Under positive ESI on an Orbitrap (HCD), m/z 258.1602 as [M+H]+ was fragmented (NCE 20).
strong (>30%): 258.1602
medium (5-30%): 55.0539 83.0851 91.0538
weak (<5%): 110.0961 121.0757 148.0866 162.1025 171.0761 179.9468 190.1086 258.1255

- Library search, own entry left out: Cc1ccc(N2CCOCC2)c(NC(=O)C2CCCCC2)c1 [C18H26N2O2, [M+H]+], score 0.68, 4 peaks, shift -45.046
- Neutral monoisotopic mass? 257.1528
- Molecular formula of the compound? C15H19N3O
- Assign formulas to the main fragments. 91.0538 C7H7+, 83.0851 C6H11+, 55.0539 C4H7+
- What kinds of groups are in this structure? amide; pyridine; imidazole
- Structure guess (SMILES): Cc1cccn2c(NC(=O)C(C)C3CCC3)cnc12
